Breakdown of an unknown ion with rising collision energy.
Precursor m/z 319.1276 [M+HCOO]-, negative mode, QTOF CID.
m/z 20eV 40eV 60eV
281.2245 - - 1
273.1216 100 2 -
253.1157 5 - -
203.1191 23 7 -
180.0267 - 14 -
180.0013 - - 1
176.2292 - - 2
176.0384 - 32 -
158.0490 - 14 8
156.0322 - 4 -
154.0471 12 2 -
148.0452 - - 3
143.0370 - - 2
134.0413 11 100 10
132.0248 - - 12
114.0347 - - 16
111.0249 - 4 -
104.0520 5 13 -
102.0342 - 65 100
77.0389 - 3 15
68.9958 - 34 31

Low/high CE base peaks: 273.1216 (C13H16F3N2O-) / 102.0342 (C7H4N-).
FRAGMENTS: 273.1216 C13H16F3N2O-, 203.1191 C12H15N2O-, 180.0267 C9H4F2NO-, 154.0471 C8H6F2N-, 134.0413 C8H5FN-, 132.0248 C8H3FN-, 114.0347 C8H4N-, 102.0342 C7H4N-
FORMULA: C13H17F3N2O
SMILES: CCC(C)NC(=O)NC(c1ccccc1)C(F)(F)F
